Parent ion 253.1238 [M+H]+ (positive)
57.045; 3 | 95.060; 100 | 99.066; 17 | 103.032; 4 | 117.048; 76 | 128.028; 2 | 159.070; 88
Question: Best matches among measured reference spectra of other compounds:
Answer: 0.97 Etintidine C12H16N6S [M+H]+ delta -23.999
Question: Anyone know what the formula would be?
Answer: C10H16N6S
Question: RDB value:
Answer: 6
Question: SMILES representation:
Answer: N(C#N)C(=NC)NCCSCc1nc[nH]c1C
Question: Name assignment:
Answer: cimetidine
Question: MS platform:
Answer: Orbitrap ID-X
Question: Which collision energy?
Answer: 30% (normalized)
